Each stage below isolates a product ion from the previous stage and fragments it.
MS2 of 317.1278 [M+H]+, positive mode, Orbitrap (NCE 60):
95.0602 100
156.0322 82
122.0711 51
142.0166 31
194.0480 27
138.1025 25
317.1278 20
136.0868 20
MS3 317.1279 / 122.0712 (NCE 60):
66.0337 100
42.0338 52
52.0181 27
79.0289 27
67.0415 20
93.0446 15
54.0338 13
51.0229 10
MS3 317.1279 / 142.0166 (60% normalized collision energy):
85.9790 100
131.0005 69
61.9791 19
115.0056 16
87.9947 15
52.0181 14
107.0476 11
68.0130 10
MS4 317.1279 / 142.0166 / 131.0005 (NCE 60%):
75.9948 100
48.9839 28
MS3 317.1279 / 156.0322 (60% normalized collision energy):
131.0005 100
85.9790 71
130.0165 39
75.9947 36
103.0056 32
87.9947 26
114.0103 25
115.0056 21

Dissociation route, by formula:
C15H18ClN6+, minus C9H10ClN3 gives C6H8N3+
C15H18ClN6+, minus C10H13N3 gives C5H5ClN3+
C15H18ClN6+, minus C9H11N3 gives C6H7ClN3+
Q: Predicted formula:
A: C15H17ClN6
Q: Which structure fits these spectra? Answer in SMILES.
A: Cc1ccc(N2CC3CN(c4ncc(Cl)cn4)CC3C2)nn1
